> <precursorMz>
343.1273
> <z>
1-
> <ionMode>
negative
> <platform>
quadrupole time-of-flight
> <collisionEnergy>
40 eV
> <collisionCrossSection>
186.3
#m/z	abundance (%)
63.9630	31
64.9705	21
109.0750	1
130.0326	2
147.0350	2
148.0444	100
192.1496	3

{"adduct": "[M-H]-", "formula": "C14H24N4O2S2", "precursor_ion": "C14H23N4O2S2-", "fragments": "148.0444 C5H10NO2S-; 64.9705 HO2S-; 63.9630 O2S-", "name": "N-cyclopentyl-1-(3-ethyl-1,2,4-thiadiazol-5-yl)piperidine-3-sulfonamide", "smiles": "CCc1nsc(N2CCCC(S(=O)(=O)NC3CCCC3)C2)n1"}
